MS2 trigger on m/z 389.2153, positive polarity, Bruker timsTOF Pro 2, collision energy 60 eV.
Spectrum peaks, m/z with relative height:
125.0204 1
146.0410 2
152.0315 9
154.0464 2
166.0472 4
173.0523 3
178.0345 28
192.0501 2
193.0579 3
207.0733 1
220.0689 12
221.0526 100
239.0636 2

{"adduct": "[M+H]+", "formula": "C21H26F2N4O", "groups": "amide; tertiary amine; benzene ring; pyrazole; aryl fluoride", "smiles": "Cc1cc(C(=O)N2CCCN(C3CCCC3)CC2)nn1-c1ccc(F)cc1F", "name": "1-cyclopentyl-4-[1-(2,4-difluorophenyl)-5-methyl-1H-pyrazole-3-carbonyl]-1,4-diazepane"}
